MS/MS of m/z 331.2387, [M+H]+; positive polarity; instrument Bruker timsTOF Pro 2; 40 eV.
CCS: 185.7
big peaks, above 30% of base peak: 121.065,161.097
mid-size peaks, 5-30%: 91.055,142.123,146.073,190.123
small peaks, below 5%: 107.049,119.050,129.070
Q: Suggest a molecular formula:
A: C20H30N2O2
Q: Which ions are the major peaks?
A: 190.123 C12H16NO+, 161.097 C11H13O+, 146.073 C10H10O+, 142.123 C8H16NO+, 129.070 C10H9+, 121.065 C8H9O+, 119.050 C8H7O+, 91.055 C7H7+
Q: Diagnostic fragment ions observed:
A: 91.055 = benzyl/tropylium
Q: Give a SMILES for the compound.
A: COc1ccc(C2CCCN2CCC(=O)NC2CCCCC2)cc1
